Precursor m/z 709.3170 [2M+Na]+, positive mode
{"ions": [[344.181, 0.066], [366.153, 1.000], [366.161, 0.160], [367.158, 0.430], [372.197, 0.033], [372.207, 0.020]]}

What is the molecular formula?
C17H21N5O3
Which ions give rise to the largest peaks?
366.153 C17H21N5NaO3+
How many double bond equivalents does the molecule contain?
10
MS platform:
Bruker timsTOF Pro 2
Which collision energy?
20 eV
Collision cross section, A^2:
262.1
